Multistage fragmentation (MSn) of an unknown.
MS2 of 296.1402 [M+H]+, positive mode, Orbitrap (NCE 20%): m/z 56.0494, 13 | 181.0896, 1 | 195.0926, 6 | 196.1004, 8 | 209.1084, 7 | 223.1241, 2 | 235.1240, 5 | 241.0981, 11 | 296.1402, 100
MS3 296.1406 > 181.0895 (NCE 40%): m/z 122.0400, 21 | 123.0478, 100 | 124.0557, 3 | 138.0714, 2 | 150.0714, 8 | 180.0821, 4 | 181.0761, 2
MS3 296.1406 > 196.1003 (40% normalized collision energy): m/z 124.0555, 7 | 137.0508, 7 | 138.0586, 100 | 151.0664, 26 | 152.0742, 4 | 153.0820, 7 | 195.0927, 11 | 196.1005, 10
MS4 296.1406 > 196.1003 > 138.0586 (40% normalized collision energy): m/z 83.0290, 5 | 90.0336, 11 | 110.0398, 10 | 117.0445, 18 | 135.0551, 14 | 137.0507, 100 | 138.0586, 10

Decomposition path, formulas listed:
C14H19FN3O3+ -(C4H7N2O2)-> C10H12FNO+
C14H19FN3O3+ -(C4H6NO2)-> C10H13FN2O+ -(C3H6O)-> C7H7FN2+
Q: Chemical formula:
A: C14H18FN3O3
Q: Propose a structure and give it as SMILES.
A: c1cc(N2CC(CN)OC2=O)cc(F)c1N1CCOCC1
